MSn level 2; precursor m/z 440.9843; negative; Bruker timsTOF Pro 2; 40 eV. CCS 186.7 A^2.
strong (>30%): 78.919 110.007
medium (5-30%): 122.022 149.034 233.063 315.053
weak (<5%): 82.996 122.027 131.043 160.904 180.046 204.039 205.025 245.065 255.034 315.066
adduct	[M+HCOO]-
fragments	315.053 C12H10F3N4OS-, 110.007 C5H4NS-, 78.919 Br-
diagnostic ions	78.919 = bromide
formula	C12H12BrF3N4OS
rdbe	7
groups	urea, thiophene, pyrazole, trifluoromethyl, aryl bromide
smiles	N(Cc1c(C(F)(F)F)cnn1C)C(=O)NCc1ccc(Br)s1
